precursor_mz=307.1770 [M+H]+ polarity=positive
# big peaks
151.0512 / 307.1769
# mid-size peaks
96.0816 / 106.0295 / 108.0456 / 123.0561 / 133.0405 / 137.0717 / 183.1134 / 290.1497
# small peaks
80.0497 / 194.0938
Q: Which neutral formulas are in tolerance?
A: C15H22N4O3 (+1.7 ppm), C13H24F2N4S (+2.4 ppm), C9H23N8O2P (+5.1 ppm), C14H26O7 (+6.1 ppm); 15 CHNOPSFCl formulas within 10 ppm
Q: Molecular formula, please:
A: C15H22N4O3
Q: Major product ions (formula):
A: 290.1497 C15H20N3O3+; 183.1134 C9H15N2O2+; 151.0512 C7H7N2O2+; 137.0717 C7H9N2O+; 108.0456 C6H6NO+
Q: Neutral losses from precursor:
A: H3N (ammonia) to 290.1497
Q: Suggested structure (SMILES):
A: CN1CCC2OCCN(C(=O)c3cc(C(N)=O)cn3C)C2C1
Q: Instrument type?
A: Bruker timsTOF Pro 2
Q: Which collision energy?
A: 20/40/60 eV combined
Q: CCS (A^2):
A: 175.7
